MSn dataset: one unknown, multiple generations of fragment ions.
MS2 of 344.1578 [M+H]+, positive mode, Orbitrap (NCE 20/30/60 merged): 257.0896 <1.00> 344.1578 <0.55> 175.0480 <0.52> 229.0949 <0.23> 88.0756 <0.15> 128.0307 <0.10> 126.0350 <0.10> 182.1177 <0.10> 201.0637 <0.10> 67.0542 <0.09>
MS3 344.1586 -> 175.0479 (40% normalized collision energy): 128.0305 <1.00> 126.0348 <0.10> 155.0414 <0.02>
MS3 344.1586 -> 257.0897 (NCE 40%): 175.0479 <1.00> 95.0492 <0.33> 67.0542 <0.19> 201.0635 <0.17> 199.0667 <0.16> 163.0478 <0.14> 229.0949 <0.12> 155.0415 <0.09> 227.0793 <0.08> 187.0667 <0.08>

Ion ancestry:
C16H21F3N3O2+ -(C9H15NO2)-> C7H6F3N2+
C16H21F3N3O2+ -(C4H9NO)-> C12H12F3N2O+
Question: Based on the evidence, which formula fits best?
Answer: C16H20F3N3O2
Question: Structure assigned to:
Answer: 4-{1-[3-(trifluoromethyl)pyridin-2-yl]piperidine-4-carbonyl}morpholine
Question: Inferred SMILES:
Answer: O=C(C1CCN(c2ncccc2C(F)(F)F)CC1)N1CCOCC1
